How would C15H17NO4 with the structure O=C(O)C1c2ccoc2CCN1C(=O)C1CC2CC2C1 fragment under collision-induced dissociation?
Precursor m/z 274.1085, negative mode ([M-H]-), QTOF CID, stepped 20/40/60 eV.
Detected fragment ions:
(93.034,3%)[C6H5O-]  (120.045,12%)[C7H6NO-]  (122.061,7%)[C7H8NO-]  (124.076,3%)[C7H10NO-]  (203.107,2%)[C13H15O2-]  (230.118,100%)[C14H16NO2-]  (274.108,3%)[C15H16NO4-]
CCS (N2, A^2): 166.5
